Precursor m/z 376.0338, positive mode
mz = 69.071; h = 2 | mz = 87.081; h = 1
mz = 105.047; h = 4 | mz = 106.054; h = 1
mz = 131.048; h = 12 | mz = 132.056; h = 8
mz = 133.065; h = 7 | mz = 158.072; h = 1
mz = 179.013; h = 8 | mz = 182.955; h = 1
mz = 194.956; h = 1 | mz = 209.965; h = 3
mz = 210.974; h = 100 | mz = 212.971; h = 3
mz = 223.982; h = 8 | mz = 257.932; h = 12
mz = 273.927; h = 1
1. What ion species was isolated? [M+H]+
2. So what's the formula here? C13H18BrN3O3S
3. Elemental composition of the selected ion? C13H19BrN3O3S+
4. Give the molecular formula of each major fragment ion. 257.932 C7H5BrN3OS+, 132.056 C7H6N3+
5. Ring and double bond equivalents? 6
6. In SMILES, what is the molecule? COC(CS(=O)(=O)Nc1ncc2[nH]ccc2c1Br)C(C)C
7. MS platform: Bruker timsTOF Pro 2
8. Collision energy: 40 eV
9. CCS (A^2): 174.2
